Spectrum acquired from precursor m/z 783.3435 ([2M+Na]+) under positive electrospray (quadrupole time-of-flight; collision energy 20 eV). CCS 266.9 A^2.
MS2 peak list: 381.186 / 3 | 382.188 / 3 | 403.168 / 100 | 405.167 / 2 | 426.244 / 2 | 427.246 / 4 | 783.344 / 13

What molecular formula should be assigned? C19H28N2O4S
